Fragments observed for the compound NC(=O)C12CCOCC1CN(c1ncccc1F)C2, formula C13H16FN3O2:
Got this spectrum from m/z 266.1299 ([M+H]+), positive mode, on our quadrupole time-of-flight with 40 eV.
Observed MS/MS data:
**S (> 30 %)** 125.052 [C6H6FN2+]; 163.068 [C9H8FN2+]; 177.083 [C10H10FN2+]; 221.109 [C12H14FN2O+]
**M (5–30 %)** 81.070 [C6H9+]; 113.052 [C5H6FN2+]; 151.068 [C8H8FN2+]; 203.099 [C12H12FN2+]
